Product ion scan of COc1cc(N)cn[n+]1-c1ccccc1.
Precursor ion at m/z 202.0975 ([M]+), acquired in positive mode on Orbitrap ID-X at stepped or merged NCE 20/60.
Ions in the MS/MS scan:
54.0339	7
77.0387	5	C6H5+
79.0543	4	C6H7+
91.0543	8
93.0574	9
95.0243	4	C4H3N2O+
95.0492	19
104.0497	6
105.0449	3
106.0653	6
130.0655	2
186.0669	9	C10H8N3O+
202.0977	100	C11H12N3O+
